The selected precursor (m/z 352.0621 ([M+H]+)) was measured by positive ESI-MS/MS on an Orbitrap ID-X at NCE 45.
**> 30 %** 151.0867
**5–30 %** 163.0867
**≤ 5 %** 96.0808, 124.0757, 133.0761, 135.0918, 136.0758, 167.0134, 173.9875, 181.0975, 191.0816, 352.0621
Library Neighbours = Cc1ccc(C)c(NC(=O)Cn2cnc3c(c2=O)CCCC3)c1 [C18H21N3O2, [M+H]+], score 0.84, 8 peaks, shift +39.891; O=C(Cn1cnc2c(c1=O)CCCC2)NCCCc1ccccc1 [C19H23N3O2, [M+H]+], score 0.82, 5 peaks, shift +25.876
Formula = C16H15Cl2N3O2
Smiles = O=C(Cn1cnc2c(c1=O)CCCC2)Nc1ccc(Cl)c(Cl)c1
